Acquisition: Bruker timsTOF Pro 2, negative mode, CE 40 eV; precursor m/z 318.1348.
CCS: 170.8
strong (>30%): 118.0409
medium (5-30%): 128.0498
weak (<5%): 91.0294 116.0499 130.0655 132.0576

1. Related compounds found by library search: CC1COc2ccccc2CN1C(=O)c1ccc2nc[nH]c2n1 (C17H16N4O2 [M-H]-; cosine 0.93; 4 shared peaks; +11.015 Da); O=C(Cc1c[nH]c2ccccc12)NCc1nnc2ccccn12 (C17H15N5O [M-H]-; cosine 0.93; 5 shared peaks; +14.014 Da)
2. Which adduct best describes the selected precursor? [M-H]-
3. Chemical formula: C18H17N5O
4. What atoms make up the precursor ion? C18H16N5O-
5. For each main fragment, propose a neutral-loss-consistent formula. 132.0576 C7H6N3-, 128.0498 C9H6N-, 118.0409 C6H4N3-
6. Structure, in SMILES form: CN(Cc1nnc2ccccn12)C(=O)Cc1c[nH]c2ccccc12
